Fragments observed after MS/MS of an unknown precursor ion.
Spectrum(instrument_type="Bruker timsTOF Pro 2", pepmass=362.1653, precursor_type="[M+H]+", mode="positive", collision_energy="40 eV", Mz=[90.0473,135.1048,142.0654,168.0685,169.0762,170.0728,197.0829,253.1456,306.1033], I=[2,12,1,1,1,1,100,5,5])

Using [M+H]+, the arithmetic 362.1653 - 1.0073 gives 361.1580 Da for M.
Mass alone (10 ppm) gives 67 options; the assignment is C17H23N5O2S, error +2.2 ppm, RDBE 9.
Interpreting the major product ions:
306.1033 C13H16N5O2S+, loss of butene (C4H8)
135.1048 C9H13N+, loss of C8H11N4O2S
Parts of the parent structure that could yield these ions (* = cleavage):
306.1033 *n1cc(C#N)c(NS(=O)(=O)c2ccc(CN(C)C)cc2)n1
135.1048 *c1ccc(CN(C)C)cc1
Answer: C17H23N5O2S, CN(C)Cc1ccc(S(=O)(=O)Nc2nn(C(C)(C)C)cc2C#N)cc1
